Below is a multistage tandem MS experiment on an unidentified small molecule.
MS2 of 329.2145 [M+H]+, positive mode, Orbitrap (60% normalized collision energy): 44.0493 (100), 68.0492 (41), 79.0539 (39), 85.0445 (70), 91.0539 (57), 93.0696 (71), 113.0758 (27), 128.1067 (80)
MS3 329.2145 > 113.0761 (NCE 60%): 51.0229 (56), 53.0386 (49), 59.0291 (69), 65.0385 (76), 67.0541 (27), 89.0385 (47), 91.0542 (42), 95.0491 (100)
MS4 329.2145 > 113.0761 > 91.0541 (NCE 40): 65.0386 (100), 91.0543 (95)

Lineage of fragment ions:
C16H27F2N4O+ -(C9H17FN4O)-> C7H10F+ -(FH3)-> C7H7+
{"formula": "C16H26F2N4O", "smiles": "COC1CCN(Cc2cn(CCC3CCCC3(F)F)nn2)CC1"}
